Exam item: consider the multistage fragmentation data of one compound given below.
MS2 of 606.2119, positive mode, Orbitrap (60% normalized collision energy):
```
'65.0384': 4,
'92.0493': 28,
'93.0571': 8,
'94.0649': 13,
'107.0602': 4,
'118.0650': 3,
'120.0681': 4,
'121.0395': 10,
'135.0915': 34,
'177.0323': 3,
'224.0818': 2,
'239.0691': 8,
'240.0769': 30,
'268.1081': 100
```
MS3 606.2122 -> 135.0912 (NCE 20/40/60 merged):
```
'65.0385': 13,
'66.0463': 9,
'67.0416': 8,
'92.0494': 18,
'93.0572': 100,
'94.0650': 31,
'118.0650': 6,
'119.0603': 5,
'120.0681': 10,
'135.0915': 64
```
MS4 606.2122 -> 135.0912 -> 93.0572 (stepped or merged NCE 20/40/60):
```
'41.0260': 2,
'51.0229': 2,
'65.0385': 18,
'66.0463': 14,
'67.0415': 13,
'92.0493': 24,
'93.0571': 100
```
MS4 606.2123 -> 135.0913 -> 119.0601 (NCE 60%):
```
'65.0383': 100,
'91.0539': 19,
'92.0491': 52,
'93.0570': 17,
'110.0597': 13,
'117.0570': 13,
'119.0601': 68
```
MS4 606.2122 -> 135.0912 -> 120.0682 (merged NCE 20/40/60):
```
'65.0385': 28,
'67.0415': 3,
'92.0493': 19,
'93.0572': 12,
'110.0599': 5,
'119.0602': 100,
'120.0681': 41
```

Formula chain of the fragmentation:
C32H28F4N5O3+ -(C24H17F4N3O3)-> C8H11N2+ -(C2H4N)-> C6H7N+
C32H28F4N5O3+ -(C24H17F4N3O3)-> C8H11N2+ -(CH4)-> C7H7N2+
C32H28F4N5O3+ -(C24H17F4N3O3)-> C8H11N2+ -(CH3)-> C7H8N2+
Adduct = [M+H]+
Formula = C32H27F4N5O3
Smiles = CCOc1ccc(-n2c(C(C)N(Cc3cccnc3)C(=O)Cc3ccc(F)c(C(F)(F)F)c3)nc3ncccc3c2=O)cc1
